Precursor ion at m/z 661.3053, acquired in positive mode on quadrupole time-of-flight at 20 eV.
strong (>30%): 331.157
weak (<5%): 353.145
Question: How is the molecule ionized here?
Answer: [2M+H]+
Question: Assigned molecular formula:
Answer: C17H19FN4O2
